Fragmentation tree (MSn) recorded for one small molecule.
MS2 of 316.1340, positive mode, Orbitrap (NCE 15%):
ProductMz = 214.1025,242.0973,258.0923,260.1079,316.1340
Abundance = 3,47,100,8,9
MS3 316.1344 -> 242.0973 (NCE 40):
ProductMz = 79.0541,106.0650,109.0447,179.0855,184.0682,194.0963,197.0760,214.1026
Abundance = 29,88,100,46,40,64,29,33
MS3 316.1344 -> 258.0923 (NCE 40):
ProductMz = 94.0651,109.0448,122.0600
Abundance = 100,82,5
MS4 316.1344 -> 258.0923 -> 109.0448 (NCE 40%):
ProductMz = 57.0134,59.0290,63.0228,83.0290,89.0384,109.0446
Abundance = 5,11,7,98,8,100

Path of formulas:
C18H19FNO3+ -(C3H6O2)-> C15H13FNO+
C18H19FNO3+ -(C3H6O)-> C15H13FNO2+ -(C8H7NO2)-> C7H6F+
{"adduct": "[M+H]+", "formula": "C18H18FNO3", "smiles": "O=C(Cc1ccc(F)cc1)Nc1cccc(C2OCCCO2)c1", "name": "N-[3-(1,3-dioxan-2-yl)phenyl]-2-(4-fluorophenyl)acetamide"}
